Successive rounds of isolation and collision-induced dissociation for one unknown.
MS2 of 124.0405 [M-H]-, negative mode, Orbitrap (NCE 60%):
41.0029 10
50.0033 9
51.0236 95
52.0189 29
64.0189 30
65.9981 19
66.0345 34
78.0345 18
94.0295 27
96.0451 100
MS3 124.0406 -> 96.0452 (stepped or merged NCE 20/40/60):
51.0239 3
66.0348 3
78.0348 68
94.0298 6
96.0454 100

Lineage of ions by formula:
C6H6NO2- -(CO)-> C5H6NO-
Give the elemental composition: C6H7NO2. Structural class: Pyridines and derivatives / Hydroxypyridines. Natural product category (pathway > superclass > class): Alkaloids > Nicotinic acid alkaloids. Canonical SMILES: c1cc(O)cnc1CO. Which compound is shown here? 6-(hydroxymethyl)pyridin-3-ol. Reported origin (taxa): Codonopsis pilosula.
